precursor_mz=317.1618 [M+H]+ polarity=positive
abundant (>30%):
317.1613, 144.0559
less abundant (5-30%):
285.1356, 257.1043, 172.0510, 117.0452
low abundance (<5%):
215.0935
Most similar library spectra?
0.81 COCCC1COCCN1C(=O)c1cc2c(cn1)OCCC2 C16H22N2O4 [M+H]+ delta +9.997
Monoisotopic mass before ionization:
316.1535
Which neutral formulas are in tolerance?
C10H26Cl2N6O (0.0 ppm), C16H20N4O3 (+3.1 ppm), C10H22F2N4O5 (-4.1 ppm), C16H20F4N2 (-5.5 ppm); 35 CHNOPSFCl formulas within 10 ppm
Proposed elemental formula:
C16H20N4O3
What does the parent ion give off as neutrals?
CH4O (methanol) to 285.1356
Best-matching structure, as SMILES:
COCCC1COCCN1C(=O)c1ccnc(-c2ncc[nH]2)c1
Instrument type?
Bruker timsTOF Pro 2
Which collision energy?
20/40/60 eV combined
Collision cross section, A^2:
169.8
